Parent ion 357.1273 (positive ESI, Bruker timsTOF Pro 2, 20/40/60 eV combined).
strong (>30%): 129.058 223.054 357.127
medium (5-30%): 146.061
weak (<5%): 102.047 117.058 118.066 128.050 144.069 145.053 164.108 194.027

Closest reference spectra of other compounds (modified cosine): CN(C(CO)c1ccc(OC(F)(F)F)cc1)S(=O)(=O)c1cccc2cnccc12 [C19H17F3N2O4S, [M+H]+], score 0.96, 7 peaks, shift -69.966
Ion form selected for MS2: [M+H]+
State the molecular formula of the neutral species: C19H20N2O3S
Q: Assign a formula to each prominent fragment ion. 194.027 C9H8NO2S+; 146.061 C9H8NO+; 129.058 C9H7N+
Loss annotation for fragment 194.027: C10H13NO
Functional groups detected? alcohol; sulfonamide; benzene ring; pyridine
Canonical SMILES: c1(C(CO)N(C)S(=O)(=O)c2cccc3cnccc23)ccc(C)cc1
